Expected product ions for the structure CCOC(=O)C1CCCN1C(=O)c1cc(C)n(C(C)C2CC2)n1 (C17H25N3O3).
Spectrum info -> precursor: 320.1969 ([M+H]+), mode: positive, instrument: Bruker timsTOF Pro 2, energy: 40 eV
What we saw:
DOMINANT (30-100%):
109.040
INTERMEDIATE (5-30%):
177.103 / 178.099 / 144.103 / 70.066
MINOR (0-5%):
149.108
CCS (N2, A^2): 178.3
